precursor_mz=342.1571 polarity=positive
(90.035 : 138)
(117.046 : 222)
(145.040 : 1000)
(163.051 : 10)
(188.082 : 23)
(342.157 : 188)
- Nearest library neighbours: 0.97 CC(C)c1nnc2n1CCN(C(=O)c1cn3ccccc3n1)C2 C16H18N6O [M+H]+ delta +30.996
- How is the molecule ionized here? [M+H]+
- Formula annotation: C17H19N5O3
- Formula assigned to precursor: C17H20N5O3+
- Product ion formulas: 145.040 C8H5N2O+, 117.046 C7H5N2+
- Which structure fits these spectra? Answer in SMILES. CC(C)c1nnc(C2CN(C(=O)c3cccc4cn[nH]c34)CCO2)o1
- Instrument: Bruker timsTOF Pro 2
- Collision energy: 20/40/60 eV combined
- Collision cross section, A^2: 180.1
